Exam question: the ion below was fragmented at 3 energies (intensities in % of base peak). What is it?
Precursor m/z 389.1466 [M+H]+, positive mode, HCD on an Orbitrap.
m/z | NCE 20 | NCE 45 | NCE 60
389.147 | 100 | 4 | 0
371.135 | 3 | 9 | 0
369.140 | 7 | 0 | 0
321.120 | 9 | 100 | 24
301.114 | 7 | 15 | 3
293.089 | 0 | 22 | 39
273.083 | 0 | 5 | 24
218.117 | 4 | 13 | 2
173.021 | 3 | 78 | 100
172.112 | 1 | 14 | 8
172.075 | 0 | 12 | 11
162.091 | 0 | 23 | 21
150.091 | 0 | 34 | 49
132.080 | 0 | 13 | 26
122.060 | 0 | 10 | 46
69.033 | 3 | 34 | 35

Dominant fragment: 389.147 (C21H20F3N2O2+) at low energy, 173.021 (C8H4F3O+) at high energy.
Fragments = 321.120 C20H15F2N2+; 301.114 C17H15F2N2O+; 293.089 C15H12F3N2O+; 273.083 C15H11F2N2O+; 173.021 C8H4F3O+; 172.112 C12H14N+; 172.075 C11H10NO+; 162.091 C10H12NO+
Formula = C21H19F3N2O2
Smiles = O=C(Nc1ccc2c(c1)N(C(=O)C1CC1)CCC2)c1ccc(C(F)(F)F)cc1
